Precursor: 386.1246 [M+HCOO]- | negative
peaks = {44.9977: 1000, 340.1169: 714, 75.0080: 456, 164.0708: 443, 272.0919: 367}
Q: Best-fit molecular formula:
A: C19H19NO5
Q: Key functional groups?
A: amide, alcohol, benzene ring, furan
Q: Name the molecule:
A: N-[2-(furan-2-yl)-2-(furan-3-yl)-2-hydroxyethyl]-2-(2-methylphenoxy)acetamide
Q: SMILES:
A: Cc1ccccc1OCC(=O)NCC(O)(c1ccoc1)c1ccco1
Q: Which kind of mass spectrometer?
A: Orbitrap ID-X
Q: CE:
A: 20% (normalized)
